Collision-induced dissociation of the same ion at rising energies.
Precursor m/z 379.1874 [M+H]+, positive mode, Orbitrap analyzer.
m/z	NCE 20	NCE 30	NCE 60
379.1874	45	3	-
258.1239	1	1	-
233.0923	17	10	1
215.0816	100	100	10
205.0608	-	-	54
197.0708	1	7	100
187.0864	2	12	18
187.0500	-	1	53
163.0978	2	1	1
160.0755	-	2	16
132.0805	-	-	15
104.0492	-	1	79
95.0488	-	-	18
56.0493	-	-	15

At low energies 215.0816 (C12H11N2O2+) dominates the spectrum; 197.0708 (C12H9N2O+) does so at high energies.
Peak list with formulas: 215.0816 C12H11N2O2+; 197.0708 C12H9N2O+; 187.0864 C11H11N2O+; 187.0500 C10H7N2O2+; 56.0493 C3H6N+. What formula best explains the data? C20H22N6O2. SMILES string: CCOc1cn(-c2ccccc2)nc1C(=O)N1CCN(c2ncccn2)CC1.
